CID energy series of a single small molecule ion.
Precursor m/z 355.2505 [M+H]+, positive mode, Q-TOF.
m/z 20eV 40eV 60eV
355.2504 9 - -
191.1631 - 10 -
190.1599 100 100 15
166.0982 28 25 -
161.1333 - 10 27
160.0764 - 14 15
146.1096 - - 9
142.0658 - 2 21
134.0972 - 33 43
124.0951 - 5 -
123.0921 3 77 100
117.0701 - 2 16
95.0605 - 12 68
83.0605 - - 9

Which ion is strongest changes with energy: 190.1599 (C13H20N+) at the low end, 123.0921 (C7H11N2+) at the high end.
Q: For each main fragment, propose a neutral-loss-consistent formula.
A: 190.1599 C13H20N+, 166.0982 C8H12N3O+, 161.1333 C12H17+, 160.0764 C10H10NO+, 142.0658 C10H8N+, 134.0972 C9H12N+, 123.0921 C7H11N2+, 117.0701 C9H9+
Q: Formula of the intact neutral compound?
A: C21H30N4O
Q: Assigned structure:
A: Cc1cc(CC(C)NC(=O)N2CCc3ccc(C(C)(C)C)cc3C2)n[nH]1
Q: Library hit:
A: 7-tert-butyl-N-[1-(5-methyl-1H-pyrazol-3-yl)propan-2-yl]-1,2,3,4-tetrahydroisoquinoline-2-carboxamide
